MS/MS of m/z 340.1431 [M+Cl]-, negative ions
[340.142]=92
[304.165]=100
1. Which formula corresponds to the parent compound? C16H23N3O3
2. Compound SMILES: CC(C)(C)OC(=O)N1CCC(C(=O)Nc2ccccc2N)C1
3. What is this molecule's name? tert-butyl 3-[(2-aminophenyl)carbamoyl]pyrrolidine-1-carboxylate
4. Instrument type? Orbitrap ID-X
5. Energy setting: 15% (normalized)
